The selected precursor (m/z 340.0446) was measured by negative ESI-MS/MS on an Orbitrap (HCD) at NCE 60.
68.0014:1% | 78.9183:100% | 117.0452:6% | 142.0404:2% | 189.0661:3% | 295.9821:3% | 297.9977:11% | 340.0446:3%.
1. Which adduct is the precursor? [M-H]-
2. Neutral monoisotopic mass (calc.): 341.0528
3. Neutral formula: C17H16BrN3
4. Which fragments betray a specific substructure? 78.9183 = bromide
5. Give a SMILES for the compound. CC(C)Nc1nc(-c2ccc(Br)cc2)nc2ccccc12
